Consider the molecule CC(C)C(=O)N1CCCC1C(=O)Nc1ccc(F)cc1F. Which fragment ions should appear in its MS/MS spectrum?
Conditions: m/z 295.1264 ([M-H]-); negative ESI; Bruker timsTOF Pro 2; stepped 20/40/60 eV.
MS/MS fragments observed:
Tall [30-100%]: m/z 136.020 [C7H3FNO-] 205.078 [C11H10FN2O-] 225.085 [C11H11F2N2O-] 275.120 [C15H16FN2O2-] 295.127 [C15H17F2N2O2-]
Medium [5-30%]: m/z 116.014 [C7H2NO-] 125.028 128.032 [C6H4F2N-] 247.089 [C13H12FN2O2-] 255.113 [C15H15N2O2-]
Short [0-5%]: m/z 88.019 [C6H2N-] 185.073 203.024
